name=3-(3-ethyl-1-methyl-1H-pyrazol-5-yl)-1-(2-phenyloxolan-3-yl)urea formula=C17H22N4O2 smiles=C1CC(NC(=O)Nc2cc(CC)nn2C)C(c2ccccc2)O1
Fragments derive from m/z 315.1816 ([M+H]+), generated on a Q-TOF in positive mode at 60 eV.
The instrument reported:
mz,intensity,formula
81.045,24,C4H5N2+
82.066,10,
83.025,7,C3H3N2O+
83.048,5,
91.055,7,C7H7+
96.056,62,C4H6N3+
98.072,62,C4H8N3+
109.076,8,C6H9N2+
110.072,15,C5H8N3+
111.080,63,
122.035,10,C5H4N3O+
124.051,100,C5H6N3O+
126.103,74,C6H12N3+
136.051,4,C6H6N3O+
137.059,13,
152.082,60,C7H10N3O+
